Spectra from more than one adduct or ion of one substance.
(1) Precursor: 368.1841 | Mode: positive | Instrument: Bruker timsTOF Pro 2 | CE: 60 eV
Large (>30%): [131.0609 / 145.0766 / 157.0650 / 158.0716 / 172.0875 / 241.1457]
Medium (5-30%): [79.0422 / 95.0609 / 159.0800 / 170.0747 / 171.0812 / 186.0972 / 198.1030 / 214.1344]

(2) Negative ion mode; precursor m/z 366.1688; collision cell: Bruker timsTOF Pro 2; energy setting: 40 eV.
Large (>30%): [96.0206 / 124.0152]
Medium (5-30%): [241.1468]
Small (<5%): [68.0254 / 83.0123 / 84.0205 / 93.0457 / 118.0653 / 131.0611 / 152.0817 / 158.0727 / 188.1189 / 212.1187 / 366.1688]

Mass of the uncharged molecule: 367.1768 from 368.1841 as [M+H]+; 367.1761 from 366.1688 as [M-H]-.
1. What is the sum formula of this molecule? C18H21N7O2
2. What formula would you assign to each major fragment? from the [M+H]+ precursor, 241.1457 C14H17N4+, 172.0875 C10H10N3+, 158.0716 C9H8N3+, 145.0766 C9H9N2+, 79.0422 C5H5N+
3. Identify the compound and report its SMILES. CC1(C)Cc2c(cnn2-c2ccncc2)CN(C(=O)Cn2cn[nH]c2=O)C1
